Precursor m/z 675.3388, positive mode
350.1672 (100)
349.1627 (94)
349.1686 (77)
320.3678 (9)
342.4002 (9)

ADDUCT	[2M+Na]+
FORMULA	C18H22N4O2
FRAGMENTS	349.1627 C18H22N4NaO2+
INSTRUMENT	Bruker timsTOF Pro 2
COLLISION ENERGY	60 eV
CCS	264.4
